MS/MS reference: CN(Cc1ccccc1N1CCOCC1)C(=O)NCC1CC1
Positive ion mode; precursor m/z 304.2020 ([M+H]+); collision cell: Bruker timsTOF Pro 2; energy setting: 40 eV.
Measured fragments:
abundant, >30%: 146.0973 [C10H12N+] 148.1127 [C10H14N+] 176.1076 [C11H14NO+]. less abundant, 5-30%: 91.0546 [C7H7+] 117.0576 [C8H7N+] 118.0658 [C8H8N+] 120.0814 [C8H10N+] 131.0732 [C9H9N+] 132.0811 [C9H10N+] 133.0888 [C9H11N+] 134.0964 [C9H12N+]. low abundance, <5%: 130.0654 [C9H8N+] 148.0758 [C9H10NO+] 158.0972 [C11H12N+] 189.0484.
